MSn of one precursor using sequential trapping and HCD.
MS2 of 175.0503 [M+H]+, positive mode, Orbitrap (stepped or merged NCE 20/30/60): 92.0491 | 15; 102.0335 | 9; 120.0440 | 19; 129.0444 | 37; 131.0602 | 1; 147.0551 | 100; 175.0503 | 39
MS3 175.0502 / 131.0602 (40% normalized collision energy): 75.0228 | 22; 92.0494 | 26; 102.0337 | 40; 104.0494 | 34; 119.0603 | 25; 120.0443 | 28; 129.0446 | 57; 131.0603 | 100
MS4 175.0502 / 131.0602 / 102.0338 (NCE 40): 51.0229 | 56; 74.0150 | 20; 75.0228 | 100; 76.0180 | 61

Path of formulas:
C9H7N2O2+, minus CO2 gives C8H7N2+, minus CH3N gives C7H4N+
{"formula": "C9H6N2O2", "smiles": "n1cccc2ccc(C(=O)O)nc12"}
